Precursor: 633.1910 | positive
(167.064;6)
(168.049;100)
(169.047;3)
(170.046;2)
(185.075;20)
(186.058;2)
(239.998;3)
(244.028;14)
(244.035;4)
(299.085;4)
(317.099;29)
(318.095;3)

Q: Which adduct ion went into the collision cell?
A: [2M+H]+
Q: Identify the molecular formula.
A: C13H20N2O3S2
Q: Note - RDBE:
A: 5
Q: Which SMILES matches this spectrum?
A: CC(C)Cc1nc(C(=O)NC2(C)CCS(=O)(=O)C2)cs1
Q: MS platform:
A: Bruker timsTOF Pro 2
Q: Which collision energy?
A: 60 eV
Q: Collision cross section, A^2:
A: 233.3
